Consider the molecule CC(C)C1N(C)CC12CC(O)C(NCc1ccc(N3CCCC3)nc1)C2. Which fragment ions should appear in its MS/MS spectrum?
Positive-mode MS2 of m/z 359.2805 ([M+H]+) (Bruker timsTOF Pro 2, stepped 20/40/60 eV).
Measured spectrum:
359.2816 <2> [C21H35N4O+], 163.1236 <5> [C10H15N2+], 161.1077 <100> [C10H13N2+], 134.0971 <2> [C9H12N+], 133.0764 <10> [C8H9N2+]
106.0658 <5> [C7H8N+]
